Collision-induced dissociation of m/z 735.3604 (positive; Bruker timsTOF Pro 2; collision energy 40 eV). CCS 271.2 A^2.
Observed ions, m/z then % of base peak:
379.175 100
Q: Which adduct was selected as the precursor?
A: [2M+Na]+
Q: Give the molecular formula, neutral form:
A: C19H24N4O3
